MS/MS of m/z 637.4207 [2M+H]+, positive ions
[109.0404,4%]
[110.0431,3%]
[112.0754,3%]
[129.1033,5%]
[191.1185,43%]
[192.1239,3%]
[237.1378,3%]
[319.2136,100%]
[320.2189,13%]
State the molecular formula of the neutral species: C17H26N4O2. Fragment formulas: 319.2136 C17H27N4O2+; 191.1185 C11H15N2O+; 129.1033 C6H13N2O+. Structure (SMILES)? CC1CN(C(=O)c2cnn(C3CCCCC3)c2C)CC1C(N)=O. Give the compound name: (3S,4S)-1-(1-cyclohexyl-5-methyl-1H-pyrazole-4-carbonyl)-4-methylpyrrolidine-3-carboxamide. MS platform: Bruker timsTOF Pro 2. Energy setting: 20/40/60 eV combined. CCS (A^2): 258.3.
